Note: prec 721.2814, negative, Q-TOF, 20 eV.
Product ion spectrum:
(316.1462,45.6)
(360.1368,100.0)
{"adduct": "[2M-H]-", "neutral_mass": "361.1438", "formula": "C18H20FN3O4", "fragments": "360.1368 C18H19FN3O4-, 316.1462 C17H19FN3O2-", "smiles": "Cc1cc(C(NC(=O)c2ccn(C3CCOCC3)n2)C(=O)O)ccc1F"}
